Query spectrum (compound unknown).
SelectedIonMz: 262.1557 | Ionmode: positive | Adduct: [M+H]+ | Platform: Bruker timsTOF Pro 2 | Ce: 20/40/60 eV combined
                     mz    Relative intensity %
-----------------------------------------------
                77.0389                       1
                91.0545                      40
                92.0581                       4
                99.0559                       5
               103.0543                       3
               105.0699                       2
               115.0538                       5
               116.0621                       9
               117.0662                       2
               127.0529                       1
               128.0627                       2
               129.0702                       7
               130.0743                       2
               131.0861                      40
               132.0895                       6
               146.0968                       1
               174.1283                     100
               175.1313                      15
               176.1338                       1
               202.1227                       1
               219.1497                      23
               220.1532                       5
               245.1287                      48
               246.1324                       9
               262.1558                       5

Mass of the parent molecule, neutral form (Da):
261.1477
Determine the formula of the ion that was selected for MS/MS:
C14H20N3O2+
Losses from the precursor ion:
H3N (ammonia) to 245.1287
Any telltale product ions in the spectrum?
91.0545 = benzyl/tropylium
Deduce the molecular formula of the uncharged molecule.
C14H19N3O2
Functional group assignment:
amide, tertiary amine, urea, benzene ring, pyrrolidine
Compound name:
[2-(3-phenylpyrrolidin-1-yl)propanoyl]urea
Report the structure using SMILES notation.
CC(C(=O)NC(N)=O)N1CCC(c2ccccc2)C1
